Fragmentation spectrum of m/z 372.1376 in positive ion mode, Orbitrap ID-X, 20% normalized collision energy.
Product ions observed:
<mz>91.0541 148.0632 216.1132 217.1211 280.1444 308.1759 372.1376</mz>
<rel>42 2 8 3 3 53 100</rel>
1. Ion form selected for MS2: [M+H]+
2. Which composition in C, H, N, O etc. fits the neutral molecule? C19H21N3O3S
3. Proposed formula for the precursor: C19H22N3O3S+
4. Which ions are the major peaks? 216.1132 C12H14N3O+; 91.0541 C7H7+
5. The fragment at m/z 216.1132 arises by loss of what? C7H8O2S
6. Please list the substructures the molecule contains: sulfonamide; benzene ring; pyrrolidine
7. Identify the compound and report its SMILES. CN(C1CCN(c2nc3ccccc3o2)C1)S(=O)(=O)Cc1ccccc1
